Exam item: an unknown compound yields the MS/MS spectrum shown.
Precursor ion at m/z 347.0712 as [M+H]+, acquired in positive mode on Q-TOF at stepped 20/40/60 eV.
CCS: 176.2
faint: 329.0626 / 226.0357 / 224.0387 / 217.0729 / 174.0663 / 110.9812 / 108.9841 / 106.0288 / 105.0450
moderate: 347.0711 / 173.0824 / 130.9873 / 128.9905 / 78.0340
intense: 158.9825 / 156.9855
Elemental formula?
C16H12ClFN4O2
Canonical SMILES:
O=C(NCCc1noc(-c2ccccn2)n1)c1ccc(Cl)cc1F
